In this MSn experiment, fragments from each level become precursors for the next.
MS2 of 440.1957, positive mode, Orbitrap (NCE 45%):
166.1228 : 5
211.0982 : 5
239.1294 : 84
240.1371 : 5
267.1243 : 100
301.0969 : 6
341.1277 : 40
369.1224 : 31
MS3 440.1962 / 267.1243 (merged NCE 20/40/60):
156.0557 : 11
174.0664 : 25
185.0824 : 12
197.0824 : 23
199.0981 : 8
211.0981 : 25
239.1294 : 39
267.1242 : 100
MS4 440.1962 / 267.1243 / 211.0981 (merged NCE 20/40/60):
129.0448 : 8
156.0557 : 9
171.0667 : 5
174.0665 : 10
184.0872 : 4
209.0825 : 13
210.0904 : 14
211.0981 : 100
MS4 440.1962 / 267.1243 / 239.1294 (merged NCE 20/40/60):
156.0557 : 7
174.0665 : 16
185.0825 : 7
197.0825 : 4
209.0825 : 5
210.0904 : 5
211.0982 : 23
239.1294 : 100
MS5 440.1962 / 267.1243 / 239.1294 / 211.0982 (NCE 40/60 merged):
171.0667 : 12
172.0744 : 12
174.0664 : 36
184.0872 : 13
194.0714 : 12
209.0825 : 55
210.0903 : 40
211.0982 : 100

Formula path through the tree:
C22H27ClN7O+, minus C7H12ClN3 gives C15H15N4O+, minus C3H4O gives C12H11N4+
C22H27ClN7O+, minus C7H12ClN3 gives C15H15N4O+, minus CO gives C14H15N4+, minus C2H4 gives C12H11N4+
adduct: [M+H]+
formula: C22H26ClN7O
smiles: O=C(C1CCCN(c2ccc3[nH]c(C4(n5cc(Cl)cn5)CC4)nc3n2)C1)N1CCCC1
